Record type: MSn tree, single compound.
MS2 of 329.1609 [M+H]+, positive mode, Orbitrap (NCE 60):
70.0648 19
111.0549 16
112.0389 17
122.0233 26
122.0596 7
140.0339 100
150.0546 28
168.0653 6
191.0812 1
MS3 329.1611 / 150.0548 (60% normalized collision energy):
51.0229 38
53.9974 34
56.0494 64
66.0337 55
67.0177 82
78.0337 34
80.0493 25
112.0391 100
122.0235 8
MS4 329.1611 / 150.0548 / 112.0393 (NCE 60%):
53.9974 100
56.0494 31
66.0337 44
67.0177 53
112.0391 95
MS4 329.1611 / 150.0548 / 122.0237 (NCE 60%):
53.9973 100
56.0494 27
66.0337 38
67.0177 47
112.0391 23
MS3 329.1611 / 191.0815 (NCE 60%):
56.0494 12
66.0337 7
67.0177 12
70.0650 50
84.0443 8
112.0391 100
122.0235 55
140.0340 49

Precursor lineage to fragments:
C17H21N4O3+, minus C9H13N3O gives C8H8NO2+, minus C3H2 gives C5H6NO2+
C17H21N4O3+, minus C9H13N3O gives C8H8NO2+, minus C2H4 gives C6H4NO2+
C17H21N4O3+, minus C7H10N2O gives C10H11N2O2+
{"formula": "C17H20N4O3", "smiles": "CCOc1ncccc1C(=O)N1CCC(Oc2ccc(C)nn2)C1"}
